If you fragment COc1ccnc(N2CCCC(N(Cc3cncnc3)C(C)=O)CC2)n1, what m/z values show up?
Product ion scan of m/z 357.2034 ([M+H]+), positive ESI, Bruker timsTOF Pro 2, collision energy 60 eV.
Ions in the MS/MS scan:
[
• (69.0451 6) "C3H5N2+"
• (79.0541 5) "C6H7+"
• (81.0698 5) "C6H9+"
• (82.0287 5) "C4H4NO+"
• (83.0602 14) "C4H7N2+"
• (93.0450 7) "C5H5N2+"
• (95.0608 6) "C5H7N2+"
• (96.0442 6) "C5H6NO+"
• (109.0401 57) "C5H5N2O+"
• (111.0554 3) "C5H7N2O+"
• (120.0558 4) "C6H6N3+"
• (126.0664 3) "C5H8N3O+"
• (136.0514 4) "C6H6N3O+"
• (137.0587 6)
• (138.0667 19) "C6H8N3O+"
• (150.0663 7) "C7H8N3O+"
• (152.0825 100) "C7H10N3O+"
• (164.0826 6) "C8H10N3O+"
• (178.0984 9) "C9H12N3O+"
• (206.1297 4) "C11H16N3O+"
]
CCS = 184.0
